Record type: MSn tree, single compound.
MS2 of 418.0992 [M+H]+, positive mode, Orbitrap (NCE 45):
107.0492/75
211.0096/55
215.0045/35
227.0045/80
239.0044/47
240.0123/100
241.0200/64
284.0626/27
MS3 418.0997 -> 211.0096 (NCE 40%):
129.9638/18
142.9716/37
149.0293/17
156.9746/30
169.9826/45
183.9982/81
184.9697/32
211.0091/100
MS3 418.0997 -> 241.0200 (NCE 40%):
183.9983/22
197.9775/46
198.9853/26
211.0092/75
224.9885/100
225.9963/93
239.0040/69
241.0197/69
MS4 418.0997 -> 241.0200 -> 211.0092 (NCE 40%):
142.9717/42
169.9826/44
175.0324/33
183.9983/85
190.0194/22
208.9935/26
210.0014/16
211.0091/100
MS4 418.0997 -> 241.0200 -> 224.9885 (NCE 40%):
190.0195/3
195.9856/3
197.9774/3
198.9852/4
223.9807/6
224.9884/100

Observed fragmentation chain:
C20H21ClN3O3S+ -(C11H13NO3)-> C9H8ClN2S+
C20H21ClN3O3S+ -(C10H11NO2)-> C10H10ClN2OS+ -(CH2O)-> C9H8ClN2S+
C20H21ClN3O3S+ -(C10H11NO2)-> C10H10ClN2OS+ -(CH4)-> C9H6ClN2OS+
Identify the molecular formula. C20H20ClN3O3S
Can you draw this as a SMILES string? COc1ccc(Cl)c2sc(N3CCN(C(=O)COc4ccccc4)CC3)nc12
